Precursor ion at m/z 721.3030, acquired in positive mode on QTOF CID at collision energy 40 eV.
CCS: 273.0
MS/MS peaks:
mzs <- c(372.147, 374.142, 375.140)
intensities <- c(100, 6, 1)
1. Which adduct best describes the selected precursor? [2M+Na]+
2. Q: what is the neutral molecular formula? C16H23N5O2S
